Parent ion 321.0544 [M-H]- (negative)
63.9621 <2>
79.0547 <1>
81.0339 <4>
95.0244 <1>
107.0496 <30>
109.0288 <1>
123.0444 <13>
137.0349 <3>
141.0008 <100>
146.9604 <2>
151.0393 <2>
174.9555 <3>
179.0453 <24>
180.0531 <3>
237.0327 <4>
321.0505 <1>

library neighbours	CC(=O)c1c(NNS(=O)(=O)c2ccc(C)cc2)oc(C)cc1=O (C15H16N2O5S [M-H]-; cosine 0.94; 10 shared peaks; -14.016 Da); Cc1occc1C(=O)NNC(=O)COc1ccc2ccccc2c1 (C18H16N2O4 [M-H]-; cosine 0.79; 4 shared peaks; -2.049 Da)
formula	C14H14N2O5S
smiles	CC(=NNS(=O)(=O)c1ccccc1)c1c(O)cc(C)oc1=O
instrument	Orbitrap ID-X
collision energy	NCE 30
